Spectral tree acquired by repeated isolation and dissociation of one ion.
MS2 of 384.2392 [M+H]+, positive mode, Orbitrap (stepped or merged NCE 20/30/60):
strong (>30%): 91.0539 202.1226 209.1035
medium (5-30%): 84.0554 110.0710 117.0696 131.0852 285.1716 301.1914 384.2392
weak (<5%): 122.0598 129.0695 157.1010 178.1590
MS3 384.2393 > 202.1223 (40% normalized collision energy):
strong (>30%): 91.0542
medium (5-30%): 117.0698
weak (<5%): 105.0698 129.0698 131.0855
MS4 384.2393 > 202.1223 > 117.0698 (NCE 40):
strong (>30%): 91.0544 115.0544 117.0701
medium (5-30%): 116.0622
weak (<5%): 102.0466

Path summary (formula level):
C21H30N5O2+ -(C8H14N4O)-> C13H16NO+ -(C4H7NO)-> C9H9+
formula	C21H29N5O2
smiles	COC1CC(c2nncn2C)N(C(=O)N2CCC(Cc3ccccc3)CC2)C1
